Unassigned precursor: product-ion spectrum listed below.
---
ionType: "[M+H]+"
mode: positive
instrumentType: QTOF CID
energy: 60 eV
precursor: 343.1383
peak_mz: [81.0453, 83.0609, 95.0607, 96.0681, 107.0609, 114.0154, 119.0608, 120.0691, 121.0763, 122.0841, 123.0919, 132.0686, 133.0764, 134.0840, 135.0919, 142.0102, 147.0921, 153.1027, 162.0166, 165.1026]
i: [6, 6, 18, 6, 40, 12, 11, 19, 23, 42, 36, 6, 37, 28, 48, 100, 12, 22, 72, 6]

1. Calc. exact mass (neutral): 342.1304
2. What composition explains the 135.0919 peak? C8H11N2+
3. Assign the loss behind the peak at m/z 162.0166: C9H15N3O
4. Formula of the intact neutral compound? C15H17F3N4O2
5. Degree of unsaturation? 8
6. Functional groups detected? amide, imidazole, trifluoromethyl
7. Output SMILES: C1(c2nccn2C)OCCC1CNC(=O)c1c[nH]c(C(F)(F)F)c1
